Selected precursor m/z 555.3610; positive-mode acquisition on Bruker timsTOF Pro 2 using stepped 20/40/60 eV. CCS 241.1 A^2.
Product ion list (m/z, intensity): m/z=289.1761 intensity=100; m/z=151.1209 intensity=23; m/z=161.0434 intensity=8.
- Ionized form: [2M+Na]+
- Give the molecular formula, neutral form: C12H22N6O
- Canonical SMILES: CCN1CCCC1CNC(=O)NCc1ncn(C)n1
